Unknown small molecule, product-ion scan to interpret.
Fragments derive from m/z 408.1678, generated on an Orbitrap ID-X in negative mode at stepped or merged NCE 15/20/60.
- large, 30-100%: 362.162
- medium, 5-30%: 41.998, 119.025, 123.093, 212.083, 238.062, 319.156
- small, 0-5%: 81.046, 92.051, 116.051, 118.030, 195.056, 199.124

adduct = [M+HCOO]-
formula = C20H21N5O2
smiles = CC(C)(C)c1cc(C(=O)Nc2cccc(C(=O)Nc3ccncc3)c2)n[nH]1
